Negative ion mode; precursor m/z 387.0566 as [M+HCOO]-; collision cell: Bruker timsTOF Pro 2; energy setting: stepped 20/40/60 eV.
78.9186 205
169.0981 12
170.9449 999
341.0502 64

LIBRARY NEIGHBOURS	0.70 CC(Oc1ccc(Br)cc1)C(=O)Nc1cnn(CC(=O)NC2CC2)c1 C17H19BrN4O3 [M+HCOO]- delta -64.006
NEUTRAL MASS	342.0579
FORMULA	C14H19BrN2O3
FRAGMENTS	341.0502 C14H18BrN2O3-; 170.9449 C6H4BrO-; 78.9186 Br-
SMILES	CC(C)NC(=O)CNC(=O)CCOc1cccc(Br)c1
NAME	3-(3-bromophenoxy)-N-{[(propan-2-yl)carbamoyl]methyl}propanamide
